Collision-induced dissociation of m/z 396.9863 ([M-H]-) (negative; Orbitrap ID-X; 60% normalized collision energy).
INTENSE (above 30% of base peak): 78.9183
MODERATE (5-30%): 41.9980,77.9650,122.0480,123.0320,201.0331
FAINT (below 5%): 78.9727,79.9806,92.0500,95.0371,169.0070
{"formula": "C15H15BrN2O4S", "precursor_ion": "C15H14BrN2O4S-", "fragments": "201.0331 C7H9N2O3S-, 79.9806 H2NO2S-, 78.9183 Br-, 77.9650 NO2S-, 41.9980 CNO-", "smiles": "COc1ncc(C)cc1S(=O)(=O)NC(=O)Cc1ccc(Br)cc1"}
